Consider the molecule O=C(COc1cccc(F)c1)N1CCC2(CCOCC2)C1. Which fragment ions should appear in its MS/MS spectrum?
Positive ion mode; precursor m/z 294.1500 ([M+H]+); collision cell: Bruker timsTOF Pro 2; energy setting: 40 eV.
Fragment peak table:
dominant (above 30% of base peak) | 125.0839 / 126.0917 / 140.1068 / 154.1230
intermediate (5-30%) | 79.0545 / 81.0699 / 82.0650 / 84.0801 / 85.0523 / 95.0298 / 95.0729 / 96.0808 / 97.0449 / 98.0963 / 112.0760 / 124.0763 / 125.0400 / 138.0915 / 142.1227 / 154.0868
CCS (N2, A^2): 172.1
